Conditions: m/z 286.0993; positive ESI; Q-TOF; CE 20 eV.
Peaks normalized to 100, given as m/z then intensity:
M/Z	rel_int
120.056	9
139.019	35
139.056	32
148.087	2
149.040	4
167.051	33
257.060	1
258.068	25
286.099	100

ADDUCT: [M+H]+
CANDIDATE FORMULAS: C15H12FN3O2 (+2.3 ppm), C11H21Cl2NO3 (+7.6 ppm), C11H18ClF2NO3 (-8.1 ppm); 29 CHNOPSFCl formulas within 10 ppm
FORMULA: C15H12FN3O2
PRECURSOR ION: C15H13FN3O2+
FRAGMENTS: 258.068 C13H9FN3O2+; 139.056 C8H8FO+; 120.056 C6H6N3+
RDBE: 11
SMILES: c1(-c2noc(-c3cccc(F)c3OCC)n2)ccccn1
NAME: 2-[5-(2-ethoxy-3-fluorophenyl)-1,2,4-oxadiazol-3-yl]pyridine
